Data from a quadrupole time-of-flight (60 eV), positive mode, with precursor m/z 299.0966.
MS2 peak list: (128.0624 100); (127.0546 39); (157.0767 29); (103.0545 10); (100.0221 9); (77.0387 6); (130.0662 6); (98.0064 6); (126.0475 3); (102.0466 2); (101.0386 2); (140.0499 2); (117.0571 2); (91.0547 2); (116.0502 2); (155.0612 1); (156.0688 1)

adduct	[M+H]+
formula	C15H14N4OS
smiles	Cc1ncc(C(=O)NCc2ccc(-c3ccn[nH]3)cc2)s1
